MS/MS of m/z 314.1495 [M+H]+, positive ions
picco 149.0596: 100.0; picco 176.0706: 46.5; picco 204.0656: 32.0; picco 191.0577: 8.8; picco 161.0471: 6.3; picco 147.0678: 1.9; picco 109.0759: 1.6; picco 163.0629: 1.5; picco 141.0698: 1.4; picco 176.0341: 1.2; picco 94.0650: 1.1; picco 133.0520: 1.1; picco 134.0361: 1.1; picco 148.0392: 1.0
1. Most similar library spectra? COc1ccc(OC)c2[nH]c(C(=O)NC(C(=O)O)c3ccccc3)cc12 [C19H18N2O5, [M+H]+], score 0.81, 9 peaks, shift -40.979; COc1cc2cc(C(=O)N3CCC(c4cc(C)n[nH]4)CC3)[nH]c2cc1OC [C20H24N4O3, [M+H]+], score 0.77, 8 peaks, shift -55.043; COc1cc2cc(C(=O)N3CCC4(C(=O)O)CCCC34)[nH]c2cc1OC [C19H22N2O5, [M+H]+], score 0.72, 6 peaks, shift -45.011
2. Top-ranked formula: C17H19N3O3
3. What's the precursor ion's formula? C17H20N3O3+
4. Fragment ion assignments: 204.0656 C11H10NO3+; 191.0577 C10H9NO3+; 176.0706 C10H10NO2+; 161.0471 C9H7NO2+
5. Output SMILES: COc1cc2cc(C(=O)NCCn3cccc3)[nH]c2cc1OC
6. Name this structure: 5,6-dimethoxy-N-[2-(1H-pyrrol-1-yl)ethyl]-1H-indole-2-carboxamide
7. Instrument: Orbitrap ID-X
8. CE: NCE 60%
